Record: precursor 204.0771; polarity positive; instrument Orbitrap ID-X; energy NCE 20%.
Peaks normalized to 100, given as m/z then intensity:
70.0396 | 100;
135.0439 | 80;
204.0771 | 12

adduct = [M+H]+
formula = C10H9N3O2
groups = carboxylic acid, benzene ring
smiles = O=C(O)c1ccccc1Cn1cncn1
